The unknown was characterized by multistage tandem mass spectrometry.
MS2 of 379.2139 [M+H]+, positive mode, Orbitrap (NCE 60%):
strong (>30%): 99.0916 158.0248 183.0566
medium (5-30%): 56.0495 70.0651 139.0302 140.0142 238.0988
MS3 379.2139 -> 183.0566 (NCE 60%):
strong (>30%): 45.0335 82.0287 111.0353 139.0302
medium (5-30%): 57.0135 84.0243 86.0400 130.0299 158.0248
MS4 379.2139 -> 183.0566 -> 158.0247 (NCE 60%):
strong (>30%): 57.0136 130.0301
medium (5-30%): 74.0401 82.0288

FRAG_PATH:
C19H28FN4O3+ -(C11H20N2O)-> C8H8FN2O2+
- Elemental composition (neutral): C19H27FN4O3
- Connectivity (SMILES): CC1CCC(NC(=O)CN2CCN(C(=O)c3cc(F)c[nH]c3=O)CC2)CC1
